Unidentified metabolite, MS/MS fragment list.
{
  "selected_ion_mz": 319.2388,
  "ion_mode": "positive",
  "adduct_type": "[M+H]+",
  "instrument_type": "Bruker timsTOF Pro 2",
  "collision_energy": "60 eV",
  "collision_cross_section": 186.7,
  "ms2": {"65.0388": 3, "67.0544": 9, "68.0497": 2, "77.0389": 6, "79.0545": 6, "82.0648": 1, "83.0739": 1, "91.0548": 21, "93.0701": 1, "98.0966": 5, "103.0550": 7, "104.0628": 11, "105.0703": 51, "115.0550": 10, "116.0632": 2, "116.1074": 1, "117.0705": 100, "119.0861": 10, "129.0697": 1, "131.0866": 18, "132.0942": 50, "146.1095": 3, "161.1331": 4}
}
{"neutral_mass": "318.2307", "precursor_ion": "C19H31N2O2+", "diagnostic_ions": "91.0548 = benzyl/tropylium, 77.0389 = phenyl", "formula": "C19H30N2O2", "smiles": "CCC(C)(C)c1ccc(CNC(=O)N(C)CC2CC(O)C2)cc1", "name": "3-[(3-hydroxycyclobutyl)methyl]-3-methyl-1-{[4-(2-methylbutan-2-yl)phenyl]methyl}urea"}
